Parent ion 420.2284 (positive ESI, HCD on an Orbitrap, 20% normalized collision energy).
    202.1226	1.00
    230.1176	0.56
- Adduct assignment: [M+H]+
- Exact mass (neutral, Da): 419.2209
- Suggest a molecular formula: C25H29N3O3
- Product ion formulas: 230.1176 C14H16NO2+; 202.1226 C13H16NO+
- double_bond_equivalents: 13
- 2D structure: COc1ccc2[nH]cc(CCNC(=O)C(CC(C)C)N3Cc4ccccc4C3=O)c2c1
- Name: EiM08-27871
